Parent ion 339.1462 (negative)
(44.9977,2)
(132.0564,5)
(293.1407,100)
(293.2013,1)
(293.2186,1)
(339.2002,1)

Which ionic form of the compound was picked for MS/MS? [M+HCOO]-
Neutral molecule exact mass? 294.1481
Neutral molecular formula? C17H18N4O
What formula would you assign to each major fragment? 293.1407 C17H17N4O-; 132.0564 C7H6N3-
What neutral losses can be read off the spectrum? CH2O2 (formic acid from the adduct) to 293.1407
Canonical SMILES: CC(CNC(=O)Nc1ccc2[nH]ncc2c1)c1ccccc1
Which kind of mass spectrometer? Orbitrap ID-X
Collision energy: NCE 20%
